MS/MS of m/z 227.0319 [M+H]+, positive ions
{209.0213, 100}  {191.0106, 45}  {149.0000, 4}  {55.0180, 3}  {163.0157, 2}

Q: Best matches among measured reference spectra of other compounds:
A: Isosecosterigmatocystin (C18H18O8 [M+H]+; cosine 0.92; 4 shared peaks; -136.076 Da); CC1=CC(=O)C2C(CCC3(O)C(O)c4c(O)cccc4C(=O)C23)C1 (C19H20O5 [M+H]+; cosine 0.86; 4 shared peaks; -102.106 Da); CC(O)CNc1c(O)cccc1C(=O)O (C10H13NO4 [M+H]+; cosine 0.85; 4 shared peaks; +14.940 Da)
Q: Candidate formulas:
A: C7H11ClO6 (+0.9 ppm), C6H11O7P (+1.7 ppm), C6H3FN6O3 (-2.0 ppm), C7H7N4O3P (-4.2 ppm); 11 CHNOPSFCl formulas within 5 ppm
Q: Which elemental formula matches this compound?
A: C6H11O7P
Q: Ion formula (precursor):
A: C6H12O7P+
Q: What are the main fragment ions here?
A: 209.0213 C6H10O6P+; 191.0106 C6H8O5P+; 149.0000 C4H6O4P+
Q: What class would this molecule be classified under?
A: Organic acids and derivatives > Carboxylic acids and derivatives > Dicarboxylic acids and derivatives
Q: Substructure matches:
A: carboxylic acid
Q: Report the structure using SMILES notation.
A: O=C(O)CCC(CP(=O)(O)O)C(=O)O
Q: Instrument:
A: Orbitrap ID-X
Q: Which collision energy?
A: NCE 15
